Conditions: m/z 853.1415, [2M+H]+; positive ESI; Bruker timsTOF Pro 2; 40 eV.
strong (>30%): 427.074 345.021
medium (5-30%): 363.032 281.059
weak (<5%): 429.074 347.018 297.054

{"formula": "C16H18N4O6S2", "precursor_ion": "C32H37N8O12S4+", "smiles": "COc1cc(OC)c(S(=O)(=O)n2ccc(C)n2)cc1S(=O)(=O)n1ccc(C)n1", "name": "1-{2,4-dimethoxy-5-[(3-methyl-1H-pyrazol-1-yl)sulfonyl]benzenesulfonyl}-3-methyl-1H-pyrazole"}
